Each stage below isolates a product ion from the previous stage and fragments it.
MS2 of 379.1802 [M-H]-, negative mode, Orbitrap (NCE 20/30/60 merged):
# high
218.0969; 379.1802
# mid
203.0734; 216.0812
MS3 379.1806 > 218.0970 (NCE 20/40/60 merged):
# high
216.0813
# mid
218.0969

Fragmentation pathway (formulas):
C26H23N2O- -(C10H11NO)-> C16H12N-
{"formula": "C26H24N2O", "smiles": "CCC(NC(=O)c1c(C)c(-c2ccccc2)nc2ccccc12)c1ccccc1"}
